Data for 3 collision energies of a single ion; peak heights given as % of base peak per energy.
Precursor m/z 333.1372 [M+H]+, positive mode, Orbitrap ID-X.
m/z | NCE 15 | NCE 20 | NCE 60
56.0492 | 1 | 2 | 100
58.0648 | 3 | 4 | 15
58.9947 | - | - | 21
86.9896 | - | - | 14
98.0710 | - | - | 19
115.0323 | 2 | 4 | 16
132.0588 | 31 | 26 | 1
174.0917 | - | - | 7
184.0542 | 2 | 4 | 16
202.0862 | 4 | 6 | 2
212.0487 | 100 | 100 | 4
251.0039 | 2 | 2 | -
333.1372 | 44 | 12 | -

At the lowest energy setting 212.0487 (C8H10N3O2S+) is the base peak; at the highest, 56.0492 (C3H6N+) is.
1. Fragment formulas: 212.0487 C8H10N3O2S+; 184.0542 C7H10N3OS+; 132.0588 C4H10N3S+; 115.0323 C4H7N2S+; 98.0710 C4H8N3+; 86.9896 C3H3OS+; 58.9947 C2H3S+; 58.0648 C3H8N+
2. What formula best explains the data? C16H20N4O2S
3. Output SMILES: CC(C)=NNC1=NC(=O)C(CC(=O)Nc2cc(C)cc(C)c2)S1
